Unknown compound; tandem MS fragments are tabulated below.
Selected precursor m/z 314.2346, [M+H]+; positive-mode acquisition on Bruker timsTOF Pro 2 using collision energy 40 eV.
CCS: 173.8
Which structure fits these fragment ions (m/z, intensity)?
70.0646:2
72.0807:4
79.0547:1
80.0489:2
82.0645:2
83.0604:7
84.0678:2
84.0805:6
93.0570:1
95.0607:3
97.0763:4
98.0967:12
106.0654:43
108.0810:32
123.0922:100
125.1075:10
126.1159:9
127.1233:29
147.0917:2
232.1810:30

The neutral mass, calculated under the [M+H]+ assumption, is 314.2346 - 1.0073 = 313.2273 Da.
How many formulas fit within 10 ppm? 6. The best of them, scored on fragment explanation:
C15H28FN5O -1.5 ppm, 89%
C18H27N5 +2.2 ppm, 99%
C17H32ClN3 -3.7 ppm, 74%
C17H31NO4 +6.4 ppm, 19%
C15H31N5S -8.6 ppm, 88%
Top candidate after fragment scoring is C18H27N5 at +2.2 ppm with RDBE 8.
Explaining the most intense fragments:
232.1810 C14H22N3+, loss of C4H6N2
127.1233 C7H15N2+, loss of C11H13N3
126.1159 C7H14N2+, loss of C11H14N3
125.1075 C7H13N2+, loss of C11H15N3
123.0922 C7H11N2+, loss of C11H17N3
108.0810 C7H10N+, loss of C11H18N4
106.0654 C7H8N+, loss of C11H20N4
98.0967 C6H12N+, loss of C12H16N4
83.0604 C4H7N2+, loss of C14H21N3
Bond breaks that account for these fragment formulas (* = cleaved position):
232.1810 *C(CC)N1CCN(C(C)c2cccnc2)CC1
127.1233 *C(CC)N1CCN(*)CC1
126.1159 *C(CC)N1CCN(*)CC1
125.1075 *C(CC)c1nccn1C
Thus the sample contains 1-[1-(1-methyl-1H-imidazol-2-yl)propyl]-4-[1-(pyridin-3-yl)ethyl]piperazine (C18H27N5), drawn as CCC(c1nccn1C)N1CCN(C(C)c2cccnc2)CC1.
